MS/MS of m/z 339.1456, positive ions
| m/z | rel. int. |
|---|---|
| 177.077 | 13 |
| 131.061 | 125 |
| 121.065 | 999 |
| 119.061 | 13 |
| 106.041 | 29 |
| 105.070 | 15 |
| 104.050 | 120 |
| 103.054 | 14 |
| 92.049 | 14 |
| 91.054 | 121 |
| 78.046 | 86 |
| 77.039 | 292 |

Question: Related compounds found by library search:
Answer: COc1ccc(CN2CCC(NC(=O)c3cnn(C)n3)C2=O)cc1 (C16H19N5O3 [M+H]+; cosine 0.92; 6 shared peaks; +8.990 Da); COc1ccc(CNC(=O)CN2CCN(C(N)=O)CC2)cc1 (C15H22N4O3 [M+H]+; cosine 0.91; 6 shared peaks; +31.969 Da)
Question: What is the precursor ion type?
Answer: [M+H]+
Question: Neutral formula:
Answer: C18H18N4O3
Question: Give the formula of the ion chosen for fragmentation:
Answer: C18H19N4O3+
Question: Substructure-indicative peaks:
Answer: 121.065 = methoxybenzyl, 91.054 = benzyl/tropylium, 77.039 = phenyl
Question: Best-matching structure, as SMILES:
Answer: COc1ccc(CCC(=O)OCc2nnnn2-c2ccccc2)cc1
Question: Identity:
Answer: (1-phenyl-1H-1,2,3,4-tetrazol-5-yl)methyl 3-(4-methoxyphenyl)propanoate
Question: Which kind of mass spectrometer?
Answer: Bruker timsTOF Pro 2
Question: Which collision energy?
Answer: 60 eV
Question: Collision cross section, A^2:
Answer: 173.1
